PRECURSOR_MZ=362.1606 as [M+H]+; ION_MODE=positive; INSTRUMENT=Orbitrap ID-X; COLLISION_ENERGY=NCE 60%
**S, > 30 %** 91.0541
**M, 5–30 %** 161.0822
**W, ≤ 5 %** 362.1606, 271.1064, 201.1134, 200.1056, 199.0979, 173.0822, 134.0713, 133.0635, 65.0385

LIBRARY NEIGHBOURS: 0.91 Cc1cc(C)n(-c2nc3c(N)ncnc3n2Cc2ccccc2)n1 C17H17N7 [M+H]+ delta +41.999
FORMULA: C20H19N5O2
SMILES: Cc1cc(N2CC3C(=O)N(Cc4ccccc4)C(=O)C3C2)n2nccc2n1
